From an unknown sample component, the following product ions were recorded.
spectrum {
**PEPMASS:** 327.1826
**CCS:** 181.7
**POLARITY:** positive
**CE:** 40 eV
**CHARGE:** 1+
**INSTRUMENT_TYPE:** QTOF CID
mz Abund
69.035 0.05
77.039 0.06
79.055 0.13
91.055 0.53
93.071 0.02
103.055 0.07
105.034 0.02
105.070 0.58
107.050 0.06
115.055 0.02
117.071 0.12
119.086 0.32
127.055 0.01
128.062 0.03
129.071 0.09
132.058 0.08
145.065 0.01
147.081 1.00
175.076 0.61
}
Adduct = [M+H]+
Formula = C18H22N4O2
Groups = amide; piperidine; furan
Smiles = O=C(c1cc(C2CC2)oc1C1CC1)N1CCCC(n2cncn2)C1
